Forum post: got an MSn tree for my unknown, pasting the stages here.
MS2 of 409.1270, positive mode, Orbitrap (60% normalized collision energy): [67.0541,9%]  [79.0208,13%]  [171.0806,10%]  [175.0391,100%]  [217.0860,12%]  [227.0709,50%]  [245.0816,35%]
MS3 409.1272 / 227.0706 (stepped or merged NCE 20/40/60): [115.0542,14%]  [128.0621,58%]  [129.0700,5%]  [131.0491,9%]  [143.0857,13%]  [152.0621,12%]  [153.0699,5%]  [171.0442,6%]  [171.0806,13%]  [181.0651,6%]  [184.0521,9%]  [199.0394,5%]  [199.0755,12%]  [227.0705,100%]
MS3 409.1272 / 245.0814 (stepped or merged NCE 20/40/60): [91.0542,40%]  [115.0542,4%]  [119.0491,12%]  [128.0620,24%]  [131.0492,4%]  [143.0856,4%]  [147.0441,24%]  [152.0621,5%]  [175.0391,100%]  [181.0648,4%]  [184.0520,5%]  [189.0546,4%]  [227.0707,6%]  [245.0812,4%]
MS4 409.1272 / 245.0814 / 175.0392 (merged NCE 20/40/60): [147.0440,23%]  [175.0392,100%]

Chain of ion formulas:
C21H22NaO7+, minus C7H11NaO4 gives C14H11O3+
C21H22NaO7+, minus C7H9NaO3 gives C14H13O4+, minus C4H6O gives C10H7O3+
adduct	[M+Na]+
formula	C21H22O7
smiles	CC=C(C)C(=O)OC1c2c(ccc3ccc(=O)oc23)OC(C)(C)C1OC(C)=O
name	Pteryxin
reported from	Peucedanum japonicum, Seseli gummiferum, Seseli cuneifolium, among others
